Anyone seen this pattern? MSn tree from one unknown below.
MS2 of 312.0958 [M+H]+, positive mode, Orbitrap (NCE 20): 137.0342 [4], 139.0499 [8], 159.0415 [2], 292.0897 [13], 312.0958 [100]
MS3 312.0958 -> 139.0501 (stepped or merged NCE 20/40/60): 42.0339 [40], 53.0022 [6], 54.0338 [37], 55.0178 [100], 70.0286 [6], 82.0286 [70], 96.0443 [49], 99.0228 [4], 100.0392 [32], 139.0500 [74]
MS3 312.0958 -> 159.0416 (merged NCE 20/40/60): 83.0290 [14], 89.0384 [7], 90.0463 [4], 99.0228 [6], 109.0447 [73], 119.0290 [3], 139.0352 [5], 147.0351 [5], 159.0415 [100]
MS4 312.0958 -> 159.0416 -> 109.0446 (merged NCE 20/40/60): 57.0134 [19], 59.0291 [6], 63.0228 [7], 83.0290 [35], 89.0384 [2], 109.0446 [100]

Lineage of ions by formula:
C14H13F3N3O2+ -(C8H6F3N)-> C6H7N2O2+
C14H13F3N3O2+ -(C6H7N3O2)-> C8H6F3+ -(CF2)-> C7H6F+
1. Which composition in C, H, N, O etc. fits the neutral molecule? C14H12F3N3O2
2. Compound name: 2-METHOXY-N-{[4-(TRIFLUOROMETHYL)PHENYL]METHYL}PYRIMIDINE-5-CARBOXAMIDE
3. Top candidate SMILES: COc1ncc(C(=O)NCc2ccc(C(F)(F)F)cc2)cn1
